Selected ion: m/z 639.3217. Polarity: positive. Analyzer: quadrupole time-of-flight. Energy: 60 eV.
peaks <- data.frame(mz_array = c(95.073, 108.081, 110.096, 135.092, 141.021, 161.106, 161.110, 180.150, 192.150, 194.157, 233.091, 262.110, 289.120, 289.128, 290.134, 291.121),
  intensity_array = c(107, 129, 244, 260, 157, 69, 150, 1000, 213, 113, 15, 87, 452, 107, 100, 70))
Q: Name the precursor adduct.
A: [2M+H]+
Q: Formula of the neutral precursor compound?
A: C16H22ClN5
Q: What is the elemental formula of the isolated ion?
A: C32H45Cl2N10+
Q: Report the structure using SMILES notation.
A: CN1CCCC(CNc2ccc(Cl)cn2)C1c1cncn1C
